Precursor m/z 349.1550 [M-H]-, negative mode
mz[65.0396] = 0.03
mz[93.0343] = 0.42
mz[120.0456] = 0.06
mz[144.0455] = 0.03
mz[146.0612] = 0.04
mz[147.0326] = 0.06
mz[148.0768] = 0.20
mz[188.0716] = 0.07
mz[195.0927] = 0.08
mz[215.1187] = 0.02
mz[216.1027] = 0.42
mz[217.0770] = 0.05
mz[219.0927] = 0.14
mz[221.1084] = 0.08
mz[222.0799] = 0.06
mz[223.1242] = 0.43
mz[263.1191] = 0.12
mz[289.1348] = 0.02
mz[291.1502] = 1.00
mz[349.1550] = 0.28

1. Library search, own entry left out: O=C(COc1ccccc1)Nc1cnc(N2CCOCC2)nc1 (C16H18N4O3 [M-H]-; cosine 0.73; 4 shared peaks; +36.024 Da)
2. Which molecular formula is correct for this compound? C21H22N2O3
3. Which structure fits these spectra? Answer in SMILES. c1ccccc1OCC(=O)Nc1ccc2c(c1)N(C(=O)C1CC1)CCC2
4. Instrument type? Orbitrap ID-X, MSn scans merged into one pseudo-MS2
5. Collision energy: NCE 20/30/40/60 merged
